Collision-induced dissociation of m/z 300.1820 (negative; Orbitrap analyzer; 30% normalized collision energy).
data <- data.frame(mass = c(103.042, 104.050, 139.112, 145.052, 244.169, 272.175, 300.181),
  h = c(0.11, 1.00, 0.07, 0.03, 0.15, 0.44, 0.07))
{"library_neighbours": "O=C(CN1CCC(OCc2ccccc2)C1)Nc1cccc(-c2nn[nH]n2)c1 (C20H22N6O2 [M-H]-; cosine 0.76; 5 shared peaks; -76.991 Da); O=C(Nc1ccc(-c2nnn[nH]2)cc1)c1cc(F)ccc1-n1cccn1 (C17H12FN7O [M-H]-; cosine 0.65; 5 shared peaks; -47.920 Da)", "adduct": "[M-H]-", "candidate_formulas": "C11H23F4N5 (+1.1 ppm), C16H23N5O (-3.3 ppm), C8H25ClFN9 (-4.2 ppm); 5 CHNOPSFCl formulas within 5 ppm", "formula": "C16H23N5O", "smiles": "n1[nH]nnc1-c1ccccc1NC(=O)CC(C)CC(C)(C)C"}
